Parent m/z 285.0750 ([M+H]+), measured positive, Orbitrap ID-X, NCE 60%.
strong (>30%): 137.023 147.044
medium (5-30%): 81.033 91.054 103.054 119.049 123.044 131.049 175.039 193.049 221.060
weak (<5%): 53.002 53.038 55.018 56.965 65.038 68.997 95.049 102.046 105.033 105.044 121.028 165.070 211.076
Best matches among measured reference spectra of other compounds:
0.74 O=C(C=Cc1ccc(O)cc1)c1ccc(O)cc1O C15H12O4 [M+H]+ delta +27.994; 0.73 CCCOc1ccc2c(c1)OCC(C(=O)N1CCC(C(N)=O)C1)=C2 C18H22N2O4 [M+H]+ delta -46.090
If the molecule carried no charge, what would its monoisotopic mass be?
284.0685
Molecular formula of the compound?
C16H12O5
Which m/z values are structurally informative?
147.044 = coumaroyl acylium; 91.054 = benzyl/tropylium
Which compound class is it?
Phenylpropanoids and polyketides > Homoisoflavonoids
Which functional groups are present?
ketone, phenol, benzene ring
Name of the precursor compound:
Sappanone a
Please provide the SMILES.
O=C1C(=Cc2ccc(O)c(O)c2)COc2cc(O)ccc21
Literature-reported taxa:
Biancaea sappan, Biancaea decapetala
